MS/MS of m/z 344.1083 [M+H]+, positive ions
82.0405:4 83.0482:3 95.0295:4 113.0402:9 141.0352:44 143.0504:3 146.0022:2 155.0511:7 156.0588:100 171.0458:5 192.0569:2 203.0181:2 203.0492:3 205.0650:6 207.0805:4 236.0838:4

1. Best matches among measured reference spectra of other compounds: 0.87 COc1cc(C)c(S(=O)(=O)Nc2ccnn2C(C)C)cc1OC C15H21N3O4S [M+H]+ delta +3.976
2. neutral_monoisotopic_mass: 343.1002
3. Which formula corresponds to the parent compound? C14H18FN3O4S
4. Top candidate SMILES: COc1cc(F)c(S(=O)(=O)Nc2ccnn2C(C)C)cc1OC
5. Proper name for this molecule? 2-fluoro-4,5-dimethoxy-N-[1-(propan-2-yl)-1H-pyrazol-5-yl]benzene-1-sulfonamide
6. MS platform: Bruker timsTOF Pro 2
7. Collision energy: 40 eV
8. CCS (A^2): 176.5
